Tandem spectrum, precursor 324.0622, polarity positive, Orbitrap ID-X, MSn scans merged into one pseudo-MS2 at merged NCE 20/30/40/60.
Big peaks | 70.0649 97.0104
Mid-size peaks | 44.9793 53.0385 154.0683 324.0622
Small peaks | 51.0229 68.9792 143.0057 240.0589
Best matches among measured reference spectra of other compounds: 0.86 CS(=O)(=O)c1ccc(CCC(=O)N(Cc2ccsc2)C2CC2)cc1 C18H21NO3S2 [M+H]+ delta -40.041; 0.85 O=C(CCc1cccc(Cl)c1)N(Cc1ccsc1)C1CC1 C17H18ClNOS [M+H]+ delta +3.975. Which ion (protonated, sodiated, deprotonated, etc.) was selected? [M+H]+. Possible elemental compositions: C8H17Cl2F2N5S (-0.2 ppm), C16H15ClFNOS (+0.7 ppm), C13H16ClF2NO2S (-2.8 ppm); 39 CHNOPSFCl formulas within 5 ppm. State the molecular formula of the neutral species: C16H15ClFNOS. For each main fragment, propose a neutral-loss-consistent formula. 154.0683 C8H12NS+, 143.0057 C7H5ClF+, 97.0104 C5H5S+, 70.0649 C4H8N+, 53.0385 C4H5+. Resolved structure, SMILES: Fc1cccc(Cl)c1CC(=O)N(Cc1ccsc1)C1CC1.
